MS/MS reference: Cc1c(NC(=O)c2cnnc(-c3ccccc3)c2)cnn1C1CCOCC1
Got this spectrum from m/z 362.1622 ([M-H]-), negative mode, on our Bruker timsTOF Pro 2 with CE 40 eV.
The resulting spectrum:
strong (>30%): 127.055 155.062
medium (5-30%): 122.036 277.096 278.105 362.162
weak (<5%): 101.039 206.094
CCS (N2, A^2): 200.8
